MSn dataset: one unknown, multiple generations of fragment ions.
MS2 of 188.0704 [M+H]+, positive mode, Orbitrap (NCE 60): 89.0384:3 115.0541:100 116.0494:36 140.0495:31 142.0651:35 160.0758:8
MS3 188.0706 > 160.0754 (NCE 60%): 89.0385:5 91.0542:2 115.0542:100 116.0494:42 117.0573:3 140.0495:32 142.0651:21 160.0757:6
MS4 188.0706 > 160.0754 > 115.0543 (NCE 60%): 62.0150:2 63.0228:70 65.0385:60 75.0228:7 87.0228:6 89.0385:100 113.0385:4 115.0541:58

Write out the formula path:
C11H10NO2+ -(CO)-> C10H10NO+ -(CH3NO)-> C9H7+
Q: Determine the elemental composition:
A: C11H9NO2
Q: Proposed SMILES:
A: Cc1cc(C(=O)O)nc2ccccc12
